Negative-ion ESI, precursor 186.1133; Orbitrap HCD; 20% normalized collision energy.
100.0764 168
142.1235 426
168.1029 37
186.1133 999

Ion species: [M-H]-. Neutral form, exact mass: 187.1208. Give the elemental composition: C9H17NO3. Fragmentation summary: 168.1029 C9H14NO2-, 142.1235 C8H16NO-, 100.0764 C5H10NO-. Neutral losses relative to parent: H2O (water) to 168.1029; CO2 (carbon dioxide) to 142.1235. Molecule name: Pivagabine. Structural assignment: CC(C)(C)C(=O)NCCCC(=O)O.
